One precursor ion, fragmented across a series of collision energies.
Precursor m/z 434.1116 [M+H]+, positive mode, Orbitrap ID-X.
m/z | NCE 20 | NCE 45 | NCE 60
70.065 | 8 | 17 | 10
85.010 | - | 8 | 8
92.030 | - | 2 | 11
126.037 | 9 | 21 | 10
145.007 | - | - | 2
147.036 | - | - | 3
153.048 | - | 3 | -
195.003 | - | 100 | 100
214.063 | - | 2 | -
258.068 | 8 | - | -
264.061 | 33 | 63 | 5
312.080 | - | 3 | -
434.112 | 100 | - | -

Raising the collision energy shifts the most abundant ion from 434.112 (C16H22F2N5O3S2+) to 195.003 (C5H5F2N2O2S+).
Fragment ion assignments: 195.003 C5H5F2N2O2S+, 126.037 C6H8NS+, 70.065 C4H8N+. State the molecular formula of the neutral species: C16H21F2N5O3S2. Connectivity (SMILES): Cc1nc(CCNC(=O)C2CCCN2S(=O)(=O)c2cnn(C(F)F)c2C)cs1. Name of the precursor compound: 1-{[1-(DIFLUOROMETHYL)-5-METHYL-1H-PYRAZOL-4-YL]SULFONYL}-N-[2-(2-METHYL-1,3-THIAZOL-4-YL)ETHYL]PROLINAMIDE.
